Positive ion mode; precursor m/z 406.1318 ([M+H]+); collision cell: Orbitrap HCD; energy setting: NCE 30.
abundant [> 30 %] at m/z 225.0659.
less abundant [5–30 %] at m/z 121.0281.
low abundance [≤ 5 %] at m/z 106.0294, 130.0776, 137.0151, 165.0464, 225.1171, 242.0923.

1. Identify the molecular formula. C23H20ClN3O2
2. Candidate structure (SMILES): c1cc(C(=O)NCC2(c3ccc(Cl)cc3)CC2)ccc1NC(=O)c1ccncc1
